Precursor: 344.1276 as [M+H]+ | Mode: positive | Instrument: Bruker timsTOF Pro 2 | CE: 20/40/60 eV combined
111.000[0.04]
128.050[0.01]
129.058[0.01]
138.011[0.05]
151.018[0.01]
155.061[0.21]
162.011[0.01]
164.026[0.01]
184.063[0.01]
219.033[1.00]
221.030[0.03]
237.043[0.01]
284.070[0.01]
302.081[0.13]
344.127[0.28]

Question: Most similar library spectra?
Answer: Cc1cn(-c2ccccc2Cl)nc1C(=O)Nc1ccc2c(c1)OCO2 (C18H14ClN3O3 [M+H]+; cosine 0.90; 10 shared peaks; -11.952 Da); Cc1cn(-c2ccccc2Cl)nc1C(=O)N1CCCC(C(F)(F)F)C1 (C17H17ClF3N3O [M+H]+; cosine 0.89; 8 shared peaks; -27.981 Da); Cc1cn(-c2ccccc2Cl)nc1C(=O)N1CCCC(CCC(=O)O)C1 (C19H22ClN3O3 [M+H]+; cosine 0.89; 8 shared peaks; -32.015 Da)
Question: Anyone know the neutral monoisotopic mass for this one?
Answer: 343.1200
Question: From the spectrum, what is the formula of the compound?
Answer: C17H18ClN5O
Question: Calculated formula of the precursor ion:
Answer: C17H19ClN5O+
Question: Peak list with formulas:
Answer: 302.081 C14H13ClN5O+, 219.033 C11H8ClN2O+, 155.061 C10H7N2+, 111.000 C6H4Cl+
Question: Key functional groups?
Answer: amide; benzene ring; pyrazole; aryl chloride
Question: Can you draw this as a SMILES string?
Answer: Cc1cn(-c2ccccc2Cl)nc1C(=O)Nc1cnn(C(C)C)c1
